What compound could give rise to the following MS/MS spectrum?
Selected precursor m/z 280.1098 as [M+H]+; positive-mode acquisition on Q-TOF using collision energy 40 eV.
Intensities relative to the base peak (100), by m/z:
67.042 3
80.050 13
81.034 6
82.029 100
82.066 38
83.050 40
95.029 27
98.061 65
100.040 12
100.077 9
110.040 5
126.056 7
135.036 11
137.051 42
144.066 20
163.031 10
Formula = C13H14FN3O3
Groups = alcohol; aniline nitrogen; benzene ring; pyrrolidine; aryl fluoride
Smiles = OCC1CC(O)CN1c1nc(-c2ccc(F)cc2)no1
